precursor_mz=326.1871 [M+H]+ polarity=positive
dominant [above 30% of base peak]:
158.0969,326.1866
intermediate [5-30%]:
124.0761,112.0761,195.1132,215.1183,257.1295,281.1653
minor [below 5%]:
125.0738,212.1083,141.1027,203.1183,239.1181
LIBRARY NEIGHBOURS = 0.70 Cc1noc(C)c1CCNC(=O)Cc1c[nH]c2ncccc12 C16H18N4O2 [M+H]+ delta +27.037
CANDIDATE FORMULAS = C14H26F3N3S (-0.4 ppm), C19H23N3O2 (+2.4 ppm), C16H27N3O2S (-7.9 ppm); 28 CHNOPSFCl formulas within 10 ppm
FORMULA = C19H23N3O2
FRAGMENTS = 215.1183 C13H15N2O+, 195.1132 C10H15N2O2+, 158.0969 C11H12N+, 124.0761 C7H10NO+, 112.0761 C6H10NO+
SMILES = CCCc1ncc(CNC(=O)C(C)c2cn(C)c3ccccc23)o1
NAME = 2-(1-methyl-1H-indol-3-yl)-N-[(2-propyl-1,3-oxazol-5-yl)methyl]propanamide
INSTRUMENT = Bruker timsTOF Pro 2
COLLISION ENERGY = 20 eV
CCS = 175.9
